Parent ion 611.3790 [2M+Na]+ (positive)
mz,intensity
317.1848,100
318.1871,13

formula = C16H26N2O3
instrument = Bruker timsTOF Pro 2
collision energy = 60 eV
ccs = 245.0
